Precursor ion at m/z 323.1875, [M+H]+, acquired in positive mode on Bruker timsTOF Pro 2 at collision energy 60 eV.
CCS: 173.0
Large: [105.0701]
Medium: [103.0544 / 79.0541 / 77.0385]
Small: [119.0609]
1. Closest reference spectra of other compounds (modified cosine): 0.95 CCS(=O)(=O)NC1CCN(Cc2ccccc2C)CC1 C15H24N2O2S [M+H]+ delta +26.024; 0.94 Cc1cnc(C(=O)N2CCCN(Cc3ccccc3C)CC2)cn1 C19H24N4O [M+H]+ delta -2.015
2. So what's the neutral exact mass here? 322.1794
3. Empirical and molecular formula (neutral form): C19H22N4O
4. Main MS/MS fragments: 119.0609 C7H7N2+; 105.0701 C8H9+; 103.0544 C8H7+; 79.0541 C6H7+; 77.0385 C6H5+
5. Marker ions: 77.0385 = phenyl
6. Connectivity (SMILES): Cc1cccc(CNC(=O)NCCCn2cnc3ccccc32)c1
7. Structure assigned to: 3-[3-(1H-1,3-benzodiazol-1-yl)propyl]-1-[(3-methylphenyl)methyl]urea
